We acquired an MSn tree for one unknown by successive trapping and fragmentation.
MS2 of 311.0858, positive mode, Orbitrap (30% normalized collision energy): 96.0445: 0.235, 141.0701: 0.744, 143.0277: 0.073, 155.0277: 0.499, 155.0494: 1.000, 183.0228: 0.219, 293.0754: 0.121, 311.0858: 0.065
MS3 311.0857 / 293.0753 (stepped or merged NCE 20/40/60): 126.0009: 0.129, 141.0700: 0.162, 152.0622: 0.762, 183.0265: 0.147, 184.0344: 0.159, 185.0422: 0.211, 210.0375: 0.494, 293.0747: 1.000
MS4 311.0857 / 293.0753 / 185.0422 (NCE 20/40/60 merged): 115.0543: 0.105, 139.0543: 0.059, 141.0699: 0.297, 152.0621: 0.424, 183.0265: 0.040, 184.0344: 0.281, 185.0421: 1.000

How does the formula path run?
C17H15N2O2S+, minus H2O gives C17H13N2OS+, minus C5H4N2O gives C12H9S+
Question: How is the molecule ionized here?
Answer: [M+H]+
Question: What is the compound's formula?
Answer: C17H14N2O2S
Question: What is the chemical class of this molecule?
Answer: Benzenoids > Naphthalenes
Question: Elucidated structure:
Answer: Cc1cc(=O)nc(SCC(=O)c2cccc3ccccc23)[nH]1
